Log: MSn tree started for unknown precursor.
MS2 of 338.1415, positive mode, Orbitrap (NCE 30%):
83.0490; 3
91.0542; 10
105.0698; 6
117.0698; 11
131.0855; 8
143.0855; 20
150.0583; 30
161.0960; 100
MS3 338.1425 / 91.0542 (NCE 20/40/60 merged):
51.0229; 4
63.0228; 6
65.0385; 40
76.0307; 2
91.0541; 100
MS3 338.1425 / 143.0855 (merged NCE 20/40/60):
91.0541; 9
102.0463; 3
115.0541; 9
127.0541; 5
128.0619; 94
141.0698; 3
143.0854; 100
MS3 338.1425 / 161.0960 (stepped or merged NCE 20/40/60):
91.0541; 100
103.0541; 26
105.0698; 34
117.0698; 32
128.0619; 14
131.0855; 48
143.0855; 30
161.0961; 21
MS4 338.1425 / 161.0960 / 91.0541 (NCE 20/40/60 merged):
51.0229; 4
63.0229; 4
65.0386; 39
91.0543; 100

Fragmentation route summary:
C17H24NO4S+, minus C10H17NO4S gives C7H7+
C17H24NO4S+, minus C6H13NO4S gives C11H11+
C17H24NO4S+, minus C6H11NO3S gives C11H13O+, minus C4H6O gives C7H7+
- State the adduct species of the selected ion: [M+H]+
- What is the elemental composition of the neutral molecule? C17H23NO4S
- Top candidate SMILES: C1C(S(C)(=O)=O)CCN1C(=O)C1(c2ccccc2)CCOCC1
